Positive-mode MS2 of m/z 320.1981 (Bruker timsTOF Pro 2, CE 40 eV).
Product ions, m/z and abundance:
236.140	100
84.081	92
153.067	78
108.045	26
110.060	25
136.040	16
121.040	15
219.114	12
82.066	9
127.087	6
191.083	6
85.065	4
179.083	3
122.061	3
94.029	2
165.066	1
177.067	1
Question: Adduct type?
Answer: [M+H]+
Question: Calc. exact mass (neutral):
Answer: 319.1896
Question: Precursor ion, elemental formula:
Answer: C17H26N3O3+
Question: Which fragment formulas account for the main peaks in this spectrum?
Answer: 236.140 C12H18N3O2+, 153.067 C7H9N2O2+, 110.060 C6H8NO+, 108.045 C6H6NO+, 84.081 C5H10N+
Question: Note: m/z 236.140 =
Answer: C12H18N3O2+
Question: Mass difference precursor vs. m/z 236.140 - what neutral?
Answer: C5H8O
Question: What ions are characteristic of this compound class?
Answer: 84.081 = tetrahydropyridinium (piperidine type)
Question: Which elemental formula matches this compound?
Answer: C17H25N3O3
Question: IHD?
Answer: 7
Question: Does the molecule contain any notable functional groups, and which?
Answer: amide, pyridine, piperidine
Question: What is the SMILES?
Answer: C1CN(C(=O)CC(C)C)CCC1NC(=O)c1cccc(=O)n1C
